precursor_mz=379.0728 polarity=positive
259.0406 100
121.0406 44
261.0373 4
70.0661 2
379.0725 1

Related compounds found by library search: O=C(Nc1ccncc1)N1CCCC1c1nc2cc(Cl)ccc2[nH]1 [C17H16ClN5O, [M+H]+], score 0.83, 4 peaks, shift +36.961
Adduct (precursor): [M+H]+
Composition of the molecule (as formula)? C17H16Cl2N4O2
Q: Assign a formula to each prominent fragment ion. 259.0406 C11H13Cl2N2O+
Deduced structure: C(=O)(Nc1cc(Cl)cc(Cl)c1)C1CCCN1C(=O)Nc1ccncc1
Exam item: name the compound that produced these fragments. N2-(3,5-dichlorophenyl)-N1-(pyridin-4-yl)pyrrolidine-1,2-dicarboxamide
Instrument: Bruker timsTOF Pro 2
CE: 20 eV
CCS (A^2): 196.1
